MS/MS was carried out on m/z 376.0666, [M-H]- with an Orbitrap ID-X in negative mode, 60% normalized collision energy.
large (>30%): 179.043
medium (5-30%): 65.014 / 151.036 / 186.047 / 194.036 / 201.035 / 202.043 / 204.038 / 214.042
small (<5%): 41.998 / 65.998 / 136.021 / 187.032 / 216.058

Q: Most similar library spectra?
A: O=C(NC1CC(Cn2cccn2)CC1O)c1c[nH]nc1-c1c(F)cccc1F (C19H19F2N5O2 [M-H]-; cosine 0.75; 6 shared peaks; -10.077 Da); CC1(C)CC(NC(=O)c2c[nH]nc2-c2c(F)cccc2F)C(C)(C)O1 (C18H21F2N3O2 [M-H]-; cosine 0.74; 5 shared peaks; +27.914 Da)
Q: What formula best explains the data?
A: C18H14ClF2N3O2
Q: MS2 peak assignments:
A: 214.042 C11H5FN3O-, 202.043 C10H5FN3O-, 194.036 C11H4N3O-, 186.047 C10H5FN3-, 179.043 C9H5F2N2-
Q: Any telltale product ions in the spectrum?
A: 41.998 = cyanate
Q: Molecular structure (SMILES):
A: O=C(NCC(O)c1cccc(Cl)c1)c1cn[nH]c1-c1c(F)cccc1F
